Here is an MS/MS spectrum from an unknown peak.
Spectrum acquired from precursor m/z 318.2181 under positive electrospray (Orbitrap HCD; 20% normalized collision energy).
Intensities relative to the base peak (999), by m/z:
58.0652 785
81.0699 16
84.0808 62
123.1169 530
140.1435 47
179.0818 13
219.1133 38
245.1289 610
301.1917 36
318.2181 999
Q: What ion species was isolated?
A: [M+H]+
Q: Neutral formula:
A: C18H27N3O2
Q: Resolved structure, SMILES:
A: Cc1ccc(NC(=O)C(=O)NC2CC(C)(C)NC(C)(C)C2)cc1
